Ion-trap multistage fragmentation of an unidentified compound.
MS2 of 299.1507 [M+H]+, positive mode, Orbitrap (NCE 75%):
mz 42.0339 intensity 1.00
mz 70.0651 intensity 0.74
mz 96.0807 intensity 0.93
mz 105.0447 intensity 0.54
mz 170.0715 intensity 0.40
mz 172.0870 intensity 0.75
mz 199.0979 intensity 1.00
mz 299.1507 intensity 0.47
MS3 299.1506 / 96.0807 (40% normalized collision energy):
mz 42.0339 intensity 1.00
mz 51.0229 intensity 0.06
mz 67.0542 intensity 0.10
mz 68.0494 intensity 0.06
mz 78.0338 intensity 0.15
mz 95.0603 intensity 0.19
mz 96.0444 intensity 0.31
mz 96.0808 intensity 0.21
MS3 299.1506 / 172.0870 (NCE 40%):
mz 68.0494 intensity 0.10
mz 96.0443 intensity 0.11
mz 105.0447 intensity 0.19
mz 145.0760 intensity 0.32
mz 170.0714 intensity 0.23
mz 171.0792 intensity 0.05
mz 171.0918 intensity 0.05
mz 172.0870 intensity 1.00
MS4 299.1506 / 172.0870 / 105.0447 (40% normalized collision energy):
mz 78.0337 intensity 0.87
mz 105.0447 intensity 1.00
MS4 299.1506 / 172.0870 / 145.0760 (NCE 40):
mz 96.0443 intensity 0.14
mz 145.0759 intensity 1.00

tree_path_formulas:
C16H19N4O2+, minus C10H9N3O2 gives C6H10N+
C16H19N4O2+, minus C6H9NO2 gives C10H10N3+, minus C4H5N gives C6H5N2+
C16H19N4O2+, minus C6H9NO2 gives C10H10N3+, minus CHN gives C9H9N2+
- Which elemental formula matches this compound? C16H18N4O2
- Molecular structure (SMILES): Cc1cc(N2CC3COCC(C2)O3)nc(-c2cccnc2)n1
